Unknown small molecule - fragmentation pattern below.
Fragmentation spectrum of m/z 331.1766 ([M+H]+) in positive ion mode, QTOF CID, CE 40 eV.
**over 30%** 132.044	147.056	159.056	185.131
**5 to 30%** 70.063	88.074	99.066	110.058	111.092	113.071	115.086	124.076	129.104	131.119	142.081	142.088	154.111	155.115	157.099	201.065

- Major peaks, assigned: 159.056 C9H7N2O+, 157.099 C7H13N2O2+, 154.111 C8H14N2O+, 147.056 C8H7N2O+, 131.119 C6H15N2O+
- What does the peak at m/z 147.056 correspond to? C8H7N2O+
- MolecularFormula: C17H22N4O3
- Compute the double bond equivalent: 9
- Contained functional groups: amide; alcohol; tertiary amine; benzene ring; piperazine
- SMILES: O=C(CCn1ncc(=O)c2ccccc21)N1CCN(CCO)CC1
- Best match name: 1-{3-[4-(2-hydroxyethyl)piperazin-1-yl]-3-oxopropyl}-1,4-dihydrocinnolin-4-one
